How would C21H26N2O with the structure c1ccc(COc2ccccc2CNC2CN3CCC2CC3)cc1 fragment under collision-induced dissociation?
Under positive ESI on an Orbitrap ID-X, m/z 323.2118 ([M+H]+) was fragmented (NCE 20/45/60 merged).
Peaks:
70.065 → 7 <C4H8N+>
91.054 → 100 <C7H7+>
107.049 → 3 <C7H7O+>
169.101 → 3 <C13H13+>
176.107 → 7
179.086 → 4 <C14H11+>
197.096 → 19 <C14H13O+>
323.212 → 91 <C21H27N2O+>
